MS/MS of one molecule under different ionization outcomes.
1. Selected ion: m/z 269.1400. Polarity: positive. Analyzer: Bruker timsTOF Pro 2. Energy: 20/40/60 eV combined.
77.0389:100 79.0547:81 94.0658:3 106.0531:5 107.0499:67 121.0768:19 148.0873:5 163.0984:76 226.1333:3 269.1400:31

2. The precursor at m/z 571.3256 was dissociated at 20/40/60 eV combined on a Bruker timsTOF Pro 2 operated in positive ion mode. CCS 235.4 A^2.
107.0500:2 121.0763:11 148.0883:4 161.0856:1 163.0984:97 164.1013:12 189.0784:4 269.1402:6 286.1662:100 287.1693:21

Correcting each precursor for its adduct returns 285.1593 from 269.1400 as [M+H-NH3]+, 285.1592 from 571.3256 as [2M+H]+.
- So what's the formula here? C15H19N5O
- Identify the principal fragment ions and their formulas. from the [M+H-NH3]+ precursor, 163.0984 C8H11N4+, 148.0873 C8H10N3+, 121.0768 C7H9N2+, 79.0547 C6H7+, 77.0389 C6H5+
- Propose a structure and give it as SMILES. CN(C)c1ccc(-c2noc(C3CC(N)C4CC34)n2)nc1
